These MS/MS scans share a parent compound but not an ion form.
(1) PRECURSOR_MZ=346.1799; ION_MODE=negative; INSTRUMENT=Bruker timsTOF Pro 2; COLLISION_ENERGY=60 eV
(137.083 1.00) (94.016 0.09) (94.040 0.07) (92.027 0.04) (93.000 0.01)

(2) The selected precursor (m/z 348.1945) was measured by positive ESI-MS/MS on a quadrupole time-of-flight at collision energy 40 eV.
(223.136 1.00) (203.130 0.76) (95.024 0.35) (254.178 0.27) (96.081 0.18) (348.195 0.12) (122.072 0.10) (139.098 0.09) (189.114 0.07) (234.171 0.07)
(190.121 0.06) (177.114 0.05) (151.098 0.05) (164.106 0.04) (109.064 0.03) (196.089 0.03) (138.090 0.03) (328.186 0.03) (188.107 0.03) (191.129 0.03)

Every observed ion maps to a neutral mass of 347.1872 from 346.1799 as [M-H]-; 347.1872 from 348.1945 as [M+H]+.
FORMULA	C16H22FN7O
FRAGMENTS	from the [M+H]+ precursor, 254.178 C12H21FN5+, 223.136 C11H16FN4+, 122.072 C6H8N3+, 96.081 C6H10N+, 95.024 C4H3N2O+
SMILES	CN(CC1CC(F)CN1c1ccnc(N(C)C)n1)C(=O)c1cn[nH]c1
